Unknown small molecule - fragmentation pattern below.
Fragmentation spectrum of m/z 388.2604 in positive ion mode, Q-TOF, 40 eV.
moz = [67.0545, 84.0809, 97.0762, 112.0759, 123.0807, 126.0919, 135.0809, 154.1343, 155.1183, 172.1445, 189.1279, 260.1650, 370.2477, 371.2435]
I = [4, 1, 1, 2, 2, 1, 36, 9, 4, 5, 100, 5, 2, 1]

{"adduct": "[M+H]+", "neutral_mass": "387.2522", "precursor_ion": "C22H34N3O3+", "fragments": "260.1650 C16H22NO2+; 189.1279 C13H17O+; 172.1445 C8H18N3O+; 155.1183 C8H15N2O+; 154.1343 C8H16N3+; 135.0809 C9H11O+; 67.0545 C5H7+", "formula": "C22H33N3O3", "rdbe": "8", "groups": "amide, methoxy, primary amine, benzene ring, piperidine", "smiles": "COc1cc(C2(C(=O)N3CCCC(C(=O)NCCN)C3)CCCC2)ccc1C"}
